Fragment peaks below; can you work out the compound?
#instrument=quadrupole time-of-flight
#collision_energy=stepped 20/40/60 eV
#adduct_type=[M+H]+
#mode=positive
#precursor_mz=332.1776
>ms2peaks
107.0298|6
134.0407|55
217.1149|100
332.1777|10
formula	C18H22FN3O2
smiles	N1(C(=O)C2CCCCN2Cc2ccc(C#N)c(F)c2)CCOCC1
